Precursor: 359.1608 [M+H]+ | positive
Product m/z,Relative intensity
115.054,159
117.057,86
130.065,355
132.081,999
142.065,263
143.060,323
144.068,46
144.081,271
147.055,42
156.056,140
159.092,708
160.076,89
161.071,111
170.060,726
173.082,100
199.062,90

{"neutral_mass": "358.1542", "formula": "C20H18N6O", "fragments": "170.060 C11H8NO+; 159.092 C10H11N2+; 156.056 C9H6N3+; 144.081 C10H10N+; 142.065 C10H8N+; 132.081 C9H10N+; 130.065 C9H8N+; 115.054 C9H7+", "smiles": "n1ccnc2cc(C=NNC(=O)C(N)Cc3c[nH]c4ccccc34)ccc12", "name": "Rhosin", "instrument": "Orbitrap ID-X", "collision_energy": "60% (normalized)"}
